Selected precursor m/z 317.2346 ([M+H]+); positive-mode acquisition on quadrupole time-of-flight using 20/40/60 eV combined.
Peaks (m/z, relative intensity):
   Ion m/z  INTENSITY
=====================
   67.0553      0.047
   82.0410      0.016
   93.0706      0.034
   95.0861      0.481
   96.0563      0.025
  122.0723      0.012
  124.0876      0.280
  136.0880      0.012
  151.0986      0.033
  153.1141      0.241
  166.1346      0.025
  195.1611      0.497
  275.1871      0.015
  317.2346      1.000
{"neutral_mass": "316.2263", "precursor_ion": "C18H29N4O+", "fragments": "195.1611 C10H19N4+, 153.1141 C7H13N4+, 151.0986 C7H11N4+, 124.0876 C6H10N3+, 95.0861 C7H11+, 93.0706 C7H9+, 67.0553 C5H7+", "formula": "C18H28N4O", "rdbe": "7", "groups": "amide; piperidine", "smiles": "CC(C)n1cnnc1C1CCCN(C(=O)C2(C)CC=CCC2)C1"}
